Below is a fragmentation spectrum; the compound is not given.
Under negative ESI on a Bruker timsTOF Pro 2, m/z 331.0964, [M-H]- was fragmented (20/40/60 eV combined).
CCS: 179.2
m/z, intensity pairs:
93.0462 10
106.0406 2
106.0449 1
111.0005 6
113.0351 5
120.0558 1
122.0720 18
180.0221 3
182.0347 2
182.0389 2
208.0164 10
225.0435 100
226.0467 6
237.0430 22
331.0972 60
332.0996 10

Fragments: 237.0430 C11H10ClN2O2-; 225.0435 C10H10ClN2O2-; 122.0720 C6H8N3-
Formula: C16H17ClN4O2
Smiles: CC(NC(=O)c1ccc(Cl)cc1)C(=O)N1CCc2[nH]ncc2C1
